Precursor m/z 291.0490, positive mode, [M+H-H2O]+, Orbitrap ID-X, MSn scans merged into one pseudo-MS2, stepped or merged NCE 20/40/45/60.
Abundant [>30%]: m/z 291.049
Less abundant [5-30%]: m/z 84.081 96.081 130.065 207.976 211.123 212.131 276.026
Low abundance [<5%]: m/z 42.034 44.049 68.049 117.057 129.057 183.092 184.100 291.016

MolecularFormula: C14H17BrN2O
Tentative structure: CN1CCCC1C(O)c1c[nH]c2ccc(Br)cc12
